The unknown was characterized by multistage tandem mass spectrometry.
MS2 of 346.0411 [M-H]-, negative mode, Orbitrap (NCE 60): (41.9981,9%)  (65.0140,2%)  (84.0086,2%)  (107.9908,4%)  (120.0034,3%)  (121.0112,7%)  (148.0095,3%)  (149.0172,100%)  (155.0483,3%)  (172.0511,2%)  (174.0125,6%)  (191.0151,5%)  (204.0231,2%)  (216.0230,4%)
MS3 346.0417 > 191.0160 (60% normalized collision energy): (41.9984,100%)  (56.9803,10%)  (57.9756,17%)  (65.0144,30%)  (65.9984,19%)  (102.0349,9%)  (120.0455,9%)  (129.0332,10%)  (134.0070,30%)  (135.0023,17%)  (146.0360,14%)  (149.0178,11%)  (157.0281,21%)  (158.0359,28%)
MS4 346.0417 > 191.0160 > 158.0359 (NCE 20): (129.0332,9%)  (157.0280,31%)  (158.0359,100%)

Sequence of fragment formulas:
C16H13ClN3O2S- -(C8H8ClO)-> C8H5N3OS- -(HS)-> C8H4N3O-
Predicted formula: C16H14ClN3O2S. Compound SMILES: O=C(NCC(O)c1cccc(Cl)c1)c1cn[nH]c1-c1ccsc1.
